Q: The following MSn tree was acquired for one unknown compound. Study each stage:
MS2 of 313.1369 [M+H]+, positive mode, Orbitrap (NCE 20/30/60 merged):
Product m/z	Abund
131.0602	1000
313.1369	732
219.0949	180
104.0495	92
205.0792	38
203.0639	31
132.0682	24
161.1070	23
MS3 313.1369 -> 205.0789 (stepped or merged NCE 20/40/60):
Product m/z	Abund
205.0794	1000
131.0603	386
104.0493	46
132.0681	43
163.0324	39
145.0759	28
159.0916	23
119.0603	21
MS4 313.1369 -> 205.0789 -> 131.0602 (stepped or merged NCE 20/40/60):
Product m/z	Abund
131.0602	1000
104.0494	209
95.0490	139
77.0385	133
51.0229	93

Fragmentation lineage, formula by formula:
C18H21N2OS+ -(C7H8O)-> C11H13N2S+ -(C3H6S)-> C8H7N2+
formula: C18H20N2OS
smiles: c1(CSCCCOc2cccc(C)c2)nc2ccccc2[nH]1
